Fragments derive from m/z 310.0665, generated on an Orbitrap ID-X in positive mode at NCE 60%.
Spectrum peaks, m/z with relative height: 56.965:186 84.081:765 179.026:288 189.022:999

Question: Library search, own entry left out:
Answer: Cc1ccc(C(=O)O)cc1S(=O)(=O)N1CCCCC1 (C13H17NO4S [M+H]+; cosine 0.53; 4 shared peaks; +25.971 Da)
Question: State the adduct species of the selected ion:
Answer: [M+H]+
Question: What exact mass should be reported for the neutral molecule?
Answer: 309.0590
Question: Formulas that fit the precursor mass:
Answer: C8H15F4N3OS2 (-0.1 ppm), C15H16ClNO2S (+0.6 ppm), C11H17FNO4PS (-2.5 ppm); 32 CHNOPSFCl formulas within 5 ppm
Question: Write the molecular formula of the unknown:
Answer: C15H16ClNO2S
Question: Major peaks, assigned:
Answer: 84.081 C5H10N+
Question: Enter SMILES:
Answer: O=S(=O)(c1ccc(Cl)c2ccccc12)N1CCCCC1
